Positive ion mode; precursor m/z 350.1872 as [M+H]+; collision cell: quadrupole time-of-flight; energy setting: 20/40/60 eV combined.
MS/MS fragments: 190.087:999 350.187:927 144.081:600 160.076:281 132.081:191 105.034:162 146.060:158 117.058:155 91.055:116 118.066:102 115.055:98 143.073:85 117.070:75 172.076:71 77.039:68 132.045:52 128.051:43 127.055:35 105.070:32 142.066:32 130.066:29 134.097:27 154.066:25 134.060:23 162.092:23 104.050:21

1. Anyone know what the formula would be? C21H23N3O2
2. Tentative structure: O=C(NCCc1c[nH]c2ccccc12)c1ccccc1N1CCOCC1
3. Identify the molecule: N-[2-(1H-indol-3-yl)ethyl]-2-(morpholin-4-yl)benzamide
